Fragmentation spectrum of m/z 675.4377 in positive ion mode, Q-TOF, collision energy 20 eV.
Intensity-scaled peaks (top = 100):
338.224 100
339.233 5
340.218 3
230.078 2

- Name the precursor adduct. [2M+H]+
- Anyone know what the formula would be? C21H27N3O
- Peak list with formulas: 338.224 C21H28N3O+
